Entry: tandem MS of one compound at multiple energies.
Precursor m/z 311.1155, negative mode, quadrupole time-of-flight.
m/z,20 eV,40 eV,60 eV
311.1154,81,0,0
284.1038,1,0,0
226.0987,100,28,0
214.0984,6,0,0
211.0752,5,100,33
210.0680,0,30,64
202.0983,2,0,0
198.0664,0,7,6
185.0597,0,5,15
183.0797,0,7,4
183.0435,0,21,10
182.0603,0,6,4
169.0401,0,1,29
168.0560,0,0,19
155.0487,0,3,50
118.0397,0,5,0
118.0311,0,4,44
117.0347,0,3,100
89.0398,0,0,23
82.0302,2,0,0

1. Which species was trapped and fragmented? [M-H]-
2. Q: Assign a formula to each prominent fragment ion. 210.0680 C12H8N3O-; 89.0398 C7H5-
3. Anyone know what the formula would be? C16H16N4O3
4. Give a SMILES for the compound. COc1cccc(-c2cc(NC(=O)c3cc(C)no3)n(C)n2)c1
